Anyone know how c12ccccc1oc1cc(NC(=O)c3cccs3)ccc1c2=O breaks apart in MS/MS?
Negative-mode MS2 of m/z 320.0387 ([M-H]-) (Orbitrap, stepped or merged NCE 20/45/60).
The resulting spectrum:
<peaks>
41.9981   0.040 = CNO-
56.9799   0.031
70.9956   0.065
82.9956   0.936 = C4H3S-
236.0350   0.204 = C14H6NO3-
320.0387   1.000 = C18H10NO3S-
</peaks>
